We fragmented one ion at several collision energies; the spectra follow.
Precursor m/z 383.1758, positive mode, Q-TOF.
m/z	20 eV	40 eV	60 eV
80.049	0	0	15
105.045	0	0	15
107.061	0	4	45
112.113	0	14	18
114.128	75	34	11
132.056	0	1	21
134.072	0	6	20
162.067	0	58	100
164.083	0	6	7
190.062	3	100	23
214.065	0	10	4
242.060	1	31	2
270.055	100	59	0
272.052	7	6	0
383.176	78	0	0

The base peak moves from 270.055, C10H12N3O4S+, at the lowest energy to 162.067, C8H8N3O+, at the highest.
Selected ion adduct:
[M+H]+
What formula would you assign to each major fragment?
270.055 C10H12N3O4S+, 190.062 C9H8N3O2+, 162.067 C8H8N3O+, 134.072 C7H8N3+, 132.056 C7H6N3+, 114.128 C7H16N+, 112.113 C7H14N+, 107.061 C6H7N2+
What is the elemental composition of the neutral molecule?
C17H26N4O4S
Compound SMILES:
CC1CCCC(C)N1C(=O)Cn1cnc2c(c1=O)CCN(S(C)(=O)=O)C2
What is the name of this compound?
3-[2-(2,6-dimethylpiperidin-1-yl)-2-oxoethyl]-7-methanesulfonyl-3H,4H,5H,6H,7H,8H-pyrido[3,4-d]pyrimidin-4-one
